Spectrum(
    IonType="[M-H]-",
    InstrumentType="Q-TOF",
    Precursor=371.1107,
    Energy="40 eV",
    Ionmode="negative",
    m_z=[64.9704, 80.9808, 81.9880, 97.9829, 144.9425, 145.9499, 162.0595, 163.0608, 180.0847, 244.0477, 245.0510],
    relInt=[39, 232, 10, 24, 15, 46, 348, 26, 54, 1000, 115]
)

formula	C16H24N2O4S2
smiles	CC1CCN(S(=O)(=O)c2ccc(C(=O)NCC3(C)COC3)s2)CC1
